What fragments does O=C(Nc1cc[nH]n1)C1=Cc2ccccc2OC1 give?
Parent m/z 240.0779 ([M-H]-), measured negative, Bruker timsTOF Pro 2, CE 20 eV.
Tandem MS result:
240.0780(1.00) "C13H10N3O2-";
131.0502(0.60) "C9H7O-";
108.0196(0.52) "C4H2N3O-";
197.0724(0.13) "C12H9N2O-";
134.0355(0.07) "C6H4N3O-";
198.0566(0.03);
146.0351(0.03) "C7H4N3O-";
222.0667(0.03) "C13H8N3O-"
